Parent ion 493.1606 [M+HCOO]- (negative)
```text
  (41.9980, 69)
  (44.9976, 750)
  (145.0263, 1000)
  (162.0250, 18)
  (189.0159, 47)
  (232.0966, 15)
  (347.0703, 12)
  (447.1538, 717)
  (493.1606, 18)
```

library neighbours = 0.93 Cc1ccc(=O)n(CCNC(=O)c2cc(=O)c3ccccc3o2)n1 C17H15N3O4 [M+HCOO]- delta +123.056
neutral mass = 448.1610
formula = C23H23F3N2O4
fragments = 447.1538 C23H22F3N2O4-; 44.9976 CHO2-; 41.9980 CNO-
neutral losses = CH2O2 (formic acid from the adduct) to 447.1538
diagnostic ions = 41.9980 = cyanate
name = N-[(2H-1,3-BENZODIOXOL-5-YL)METHYL]-4-METHYL-1-[2-(TRIFLUOROMETHYL)BENZOYL]PIPERIDINE-4-CARBOXAMIDE
smiles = CC1(C(=O)NCc2ccc3c(c2)OCO3)CCN(C(=O)c2ccccc2C(F)(F)F)CC1
instrument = Orbitrap ID-X
collision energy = NCE 15/20/60 merged
